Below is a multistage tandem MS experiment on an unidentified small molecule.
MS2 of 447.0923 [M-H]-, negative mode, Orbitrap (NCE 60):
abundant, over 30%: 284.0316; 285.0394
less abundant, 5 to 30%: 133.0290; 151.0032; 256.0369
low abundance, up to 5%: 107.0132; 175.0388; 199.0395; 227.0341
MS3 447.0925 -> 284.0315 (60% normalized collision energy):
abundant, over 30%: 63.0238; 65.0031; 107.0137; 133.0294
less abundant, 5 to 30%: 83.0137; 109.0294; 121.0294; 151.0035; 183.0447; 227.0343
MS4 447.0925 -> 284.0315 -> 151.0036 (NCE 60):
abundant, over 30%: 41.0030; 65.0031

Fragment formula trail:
C21H19O11- -(C6H11O5)-> C15H8O6-
1. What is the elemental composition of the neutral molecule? C21H20O11
2. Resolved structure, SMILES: O=c1cc(-c2ccc(O)c(O)c2)oc2cc(OC3OC(CO)C(O)C(O)C3O)cc(O)c12
3. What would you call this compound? Cynaroside
